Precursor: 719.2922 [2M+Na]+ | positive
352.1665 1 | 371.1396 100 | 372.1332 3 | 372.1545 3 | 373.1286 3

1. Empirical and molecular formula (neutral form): C18H24N2O3S
2. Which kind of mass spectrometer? Bruker timsTOF Pro 2
3. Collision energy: 20/40/60 eV combined
4. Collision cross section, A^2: 283.0
